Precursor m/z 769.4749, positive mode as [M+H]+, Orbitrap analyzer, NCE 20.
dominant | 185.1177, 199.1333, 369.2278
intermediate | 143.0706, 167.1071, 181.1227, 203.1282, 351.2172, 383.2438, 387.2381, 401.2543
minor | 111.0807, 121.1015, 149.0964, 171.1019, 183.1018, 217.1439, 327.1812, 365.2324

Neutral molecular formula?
C41H68O13
Q: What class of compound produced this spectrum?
Organic acids and derivatives > Carboxylic acids and derivatives > Tetracarboxylic acids and derivatives
Give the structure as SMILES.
CCC(O)CC1CCC(C(C)C(=O)OC(C)CC2CCC(C(C)C(=O)OC(C)CC3CCC(C(C)C(=O)OC(C)CC4CCC(C(C)C(=O)O)O4)O3)O2)O1
